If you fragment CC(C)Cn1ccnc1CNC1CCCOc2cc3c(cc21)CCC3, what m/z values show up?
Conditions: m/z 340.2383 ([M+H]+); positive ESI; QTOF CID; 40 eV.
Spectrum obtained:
187.1124:999 172.0883:26 169.1014:25 159.1174:137 159.0811:204 156.0447:63 154.1338:35 145.0654:43 137.1079:412 131.0861:206 128.0497:30 117.0702:47
CCS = 180.6
